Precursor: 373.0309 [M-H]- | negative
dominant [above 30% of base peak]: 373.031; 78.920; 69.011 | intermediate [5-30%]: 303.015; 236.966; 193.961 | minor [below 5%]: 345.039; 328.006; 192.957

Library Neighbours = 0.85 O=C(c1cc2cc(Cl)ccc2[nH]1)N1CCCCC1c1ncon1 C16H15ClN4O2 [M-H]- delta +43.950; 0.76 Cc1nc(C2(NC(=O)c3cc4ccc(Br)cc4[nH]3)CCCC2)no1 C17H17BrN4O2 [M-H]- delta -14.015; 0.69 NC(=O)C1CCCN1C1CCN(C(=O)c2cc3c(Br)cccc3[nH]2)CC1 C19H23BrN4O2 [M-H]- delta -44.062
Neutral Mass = 374.0378
Formula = C16H15BrN4O2
Precursor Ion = C16H14BrN4O2-
Smiles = O=C(c1[nH]c2ccccc2c1Br)N1CCCCC1c1ncon1
Name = 3-bromo-2-[2-(1,2,4-oxadiazol-3-yl)piperidine-1-carbonyl]-1H-indole
Instrument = Bruker timsTOF Pro 2
Collision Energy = stepped 20/40/60 eV
Ccs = 177.3
